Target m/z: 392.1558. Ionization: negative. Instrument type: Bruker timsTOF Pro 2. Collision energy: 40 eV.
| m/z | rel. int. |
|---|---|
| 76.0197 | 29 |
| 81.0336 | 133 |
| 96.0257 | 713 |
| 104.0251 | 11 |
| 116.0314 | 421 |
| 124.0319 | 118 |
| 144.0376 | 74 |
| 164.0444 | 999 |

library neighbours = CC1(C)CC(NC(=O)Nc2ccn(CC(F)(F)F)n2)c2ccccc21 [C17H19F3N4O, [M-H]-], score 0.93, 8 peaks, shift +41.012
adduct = [M+HCOO]-
neutral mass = 347.1569
formula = C14H20F3N5O2
smiles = CC(C)(NC(=O)Nc1ccn(CC(F)(F)F)n1)C(=O)N1CCCC1
